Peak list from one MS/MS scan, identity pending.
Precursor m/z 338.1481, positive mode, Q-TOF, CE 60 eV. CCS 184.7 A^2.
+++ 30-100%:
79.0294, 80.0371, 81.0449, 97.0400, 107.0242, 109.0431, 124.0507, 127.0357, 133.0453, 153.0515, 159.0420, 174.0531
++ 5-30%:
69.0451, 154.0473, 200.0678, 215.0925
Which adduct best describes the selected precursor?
[M+H]+
Molecular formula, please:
C17H18F3N3O
Give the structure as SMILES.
CC(C)(C)C(NC(=O)c1cncnc1)c1cccc(C(F)(F)F)c1
